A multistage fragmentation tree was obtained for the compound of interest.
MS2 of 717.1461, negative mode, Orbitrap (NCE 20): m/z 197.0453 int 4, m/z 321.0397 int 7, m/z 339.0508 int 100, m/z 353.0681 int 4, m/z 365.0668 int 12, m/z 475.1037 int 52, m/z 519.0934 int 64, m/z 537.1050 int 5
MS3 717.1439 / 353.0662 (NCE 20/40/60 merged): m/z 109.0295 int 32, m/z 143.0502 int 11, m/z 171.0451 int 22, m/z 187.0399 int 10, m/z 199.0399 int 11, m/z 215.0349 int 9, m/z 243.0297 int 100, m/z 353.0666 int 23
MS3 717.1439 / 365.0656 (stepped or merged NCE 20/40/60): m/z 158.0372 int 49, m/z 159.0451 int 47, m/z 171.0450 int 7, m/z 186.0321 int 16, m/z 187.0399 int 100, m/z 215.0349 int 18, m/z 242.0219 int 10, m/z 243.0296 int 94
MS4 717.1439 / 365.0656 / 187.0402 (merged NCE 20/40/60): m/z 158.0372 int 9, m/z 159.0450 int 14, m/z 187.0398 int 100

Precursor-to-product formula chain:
C36H29O16-, minus C17H16O9 gives C19H13O7-
C36H29O16-, minus C16H16O9 gives C20H13O7-, minus C9H6O4 gives C11H7O3-
Adduct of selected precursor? [M-H]-
Predicted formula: C36H30O16
Superclass/class: Lignans, neolignans and related compounds > Aryltetralin lignans
Where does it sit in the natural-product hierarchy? Shikimates and Phenylpropanoids / Lignans
Write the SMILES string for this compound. O=C(OC(Cc1ccc(O)c(O)c1)C(=O)O)C1=Cc2cc(O)c(O)cc2C(c2ccc(O)c(O)c2)C1C(=O)OC(Cc1ccc(O)c(O)c1)C(=O)O
What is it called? Rabdosiin
